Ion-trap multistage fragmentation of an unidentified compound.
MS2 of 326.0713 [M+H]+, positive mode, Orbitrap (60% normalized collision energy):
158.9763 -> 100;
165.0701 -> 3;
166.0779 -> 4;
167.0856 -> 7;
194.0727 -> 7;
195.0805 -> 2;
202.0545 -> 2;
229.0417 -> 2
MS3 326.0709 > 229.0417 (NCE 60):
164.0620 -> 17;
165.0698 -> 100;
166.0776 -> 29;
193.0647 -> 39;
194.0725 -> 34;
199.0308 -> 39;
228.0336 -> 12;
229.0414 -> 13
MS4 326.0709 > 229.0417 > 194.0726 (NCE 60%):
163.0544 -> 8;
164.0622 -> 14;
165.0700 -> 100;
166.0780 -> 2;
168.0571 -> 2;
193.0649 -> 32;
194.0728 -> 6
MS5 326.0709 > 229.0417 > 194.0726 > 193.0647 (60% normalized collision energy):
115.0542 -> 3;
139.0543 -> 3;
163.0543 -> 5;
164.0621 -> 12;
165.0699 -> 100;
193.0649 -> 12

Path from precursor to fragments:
C16H18Cl2NO2+ -(C2H8ClNO)-> C14H10ClO+ -(Cl)-> C14H10O+ -(H)-> C14H9O+
{"formula": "C16H17Cl2NO2", "name": "2-({3-[(2,4-dichlorobenzyl)oxy]benzyl}amino)ethanol", "smiles": "OCCNCc1cccc(OCc2ccc(Cl)cc2Cl)c1"}
